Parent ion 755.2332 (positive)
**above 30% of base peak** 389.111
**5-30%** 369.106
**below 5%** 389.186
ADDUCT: [2M+Na]+
FORMULA: C18H20F2N2O2S
INSTRUMENT: Bruker timsTOF Pro 2
COLLISION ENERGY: 40 eV
CCS: 267.8
